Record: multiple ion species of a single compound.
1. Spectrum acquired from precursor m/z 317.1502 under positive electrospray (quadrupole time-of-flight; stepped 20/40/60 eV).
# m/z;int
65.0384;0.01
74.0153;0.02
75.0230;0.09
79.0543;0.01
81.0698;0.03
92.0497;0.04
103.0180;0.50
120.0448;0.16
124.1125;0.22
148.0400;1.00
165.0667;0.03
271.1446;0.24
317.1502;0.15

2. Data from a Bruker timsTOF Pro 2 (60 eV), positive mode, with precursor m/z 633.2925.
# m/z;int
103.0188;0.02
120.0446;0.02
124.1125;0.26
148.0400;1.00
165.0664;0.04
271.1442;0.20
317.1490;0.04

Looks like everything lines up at 316.1429 from 317.1502 as [M+H]+; 316.1426 from 633.2925 as [2M+H]+ neutral.
{"formula": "C17H20N2O4", "fragments": "from the [M+H]+ precursor, 271.1446 C16H19N2O2+, 148.0400 C8H6NO2+, 124.1125 C8H14N+, 120.0448 C7H6NO+, 103.0180 C7H3O+", "smiles": "NC(=O)c1ccc(C(=O)N2C(C(=O)O)CC3CCCCC32)cc1"}
